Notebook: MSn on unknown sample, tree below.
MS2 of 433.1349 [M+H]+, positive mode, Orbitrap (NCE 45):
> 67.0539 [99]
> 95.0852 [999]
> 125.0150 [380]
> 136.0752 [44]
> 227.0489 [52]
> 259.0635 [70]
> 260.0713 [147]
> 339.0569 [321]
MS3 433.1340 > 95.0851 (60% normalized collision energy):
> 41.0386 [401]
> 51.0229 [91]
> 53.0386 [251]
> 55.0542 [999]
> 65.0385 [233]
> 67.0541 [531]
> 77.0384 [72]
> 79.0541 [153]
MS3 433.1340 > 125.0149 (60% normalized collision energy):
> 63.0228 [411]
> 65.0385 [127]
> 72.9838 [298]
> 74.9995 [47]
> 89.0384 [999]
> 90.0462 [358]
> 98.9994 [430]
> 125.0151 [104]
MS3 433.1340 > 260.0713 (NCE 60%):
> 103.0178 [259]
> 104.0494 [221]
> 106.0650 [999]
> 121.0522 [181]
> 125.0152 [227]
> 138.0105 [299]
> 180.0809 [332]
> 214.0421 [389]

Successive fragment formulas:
C22H26ClN2O3S+ -(C15H15ClN2O3S)-> C7H11+
C22H26ClN2O3S+ -(C15H20N2O3S)-> C7H6Cl+
Q: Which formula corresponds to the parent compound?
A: C22H25ClN2O3S
Q: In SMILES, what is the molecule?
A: CS(=O)(=O)N(Cc1ccccc1Cl)c1ccc(C(=O)NC2CC3CCC2C3)cc1
